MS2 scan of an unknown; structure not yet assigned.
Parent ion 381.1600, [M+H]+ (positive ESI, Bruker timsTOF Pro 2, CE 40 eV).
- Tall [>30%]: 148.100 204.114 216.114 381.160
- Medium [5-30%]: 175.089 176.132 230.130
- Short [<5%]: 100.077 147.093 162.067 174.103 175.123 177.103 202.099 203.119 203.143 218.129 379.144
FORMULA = C17H24N4O4S
SMILES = O=C(c1ccc(N2CCCC2)nc1)N1CC(S(=O)(=O)N2CCOCC2)C1
NAME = 4-({1-[6-(pyrrolidin-1-yl)pyridine-3-carbonyl]azetidin-3-yl}sulfonyl)morpholine
